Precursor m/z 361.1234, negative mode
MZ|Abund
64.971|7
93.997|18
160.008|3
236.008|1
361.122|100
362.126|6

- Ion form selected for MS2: [M-H]-
- Neutral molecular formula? C18H22N2O4S
- List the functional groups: amide; sulfonamide; benzene ring; furan
- Candidate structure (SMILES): C1CCCC1(NC(=O)c1coc(S(=O)(=O)NC)c1)c1cccc(C)c1
- Instrument: Bruker timsTOF Pro 2
- Which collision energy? stepped 20/40/60 eV
- CCS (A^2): 196.5
